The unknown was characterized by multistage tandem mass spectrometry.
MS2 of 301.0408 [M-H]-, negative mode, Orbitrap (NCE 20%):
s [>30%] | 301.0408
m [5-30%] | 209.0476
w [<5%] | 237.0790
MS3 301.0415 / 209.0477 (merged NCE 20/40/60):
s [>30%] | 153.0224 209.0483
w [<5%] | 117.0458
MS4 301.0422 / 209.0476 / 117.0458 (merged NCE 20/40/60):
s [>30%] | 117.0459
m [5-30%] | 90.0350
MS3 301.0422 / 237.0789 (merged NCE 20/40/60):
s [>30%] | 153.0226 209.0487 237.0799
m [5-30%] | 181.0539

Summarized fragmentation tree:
C12H14ClN2O3S-, minus C2H4O2S gives C10H10ClN2O-, minus C3H5ClO gives C7H5N2-
C12H14ClN2O3S-, minus O2S gives C12H14ClN2O-
Based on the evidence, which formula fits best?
C12H15ClN2O3S
What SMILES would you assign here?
CCC(=O)Nc1ccc(Cl)c(N2CCCS2(=O)=O)c1
